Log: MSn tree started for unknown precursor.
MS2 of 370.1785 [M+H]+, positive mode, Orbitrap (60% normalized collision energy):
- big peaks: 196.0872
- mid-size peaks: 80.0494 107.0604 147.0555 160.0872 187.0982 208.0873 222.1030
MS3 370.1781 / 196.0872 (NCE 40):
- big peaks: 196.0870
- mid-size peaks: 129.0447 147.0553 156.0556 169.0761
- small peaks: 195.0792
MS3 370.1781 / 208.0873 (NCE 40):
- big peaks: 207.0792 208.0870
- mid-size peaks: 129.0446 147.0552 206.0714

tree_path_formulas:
C21H20N7+, minus C9H10N4 gives C12H10N3+
C21H20N7+, minus C8H10N4 gives C13H10N3+
What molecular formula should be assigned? C21H19N7
Any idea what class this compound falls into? Organoheterocyclic compounds > Diazanaphthalenes > Naphthyridines
Structure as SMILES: Cc1ncc(C)n2nc(C3CC3c3nc4c5cccnc5ccn4c3C)nc12
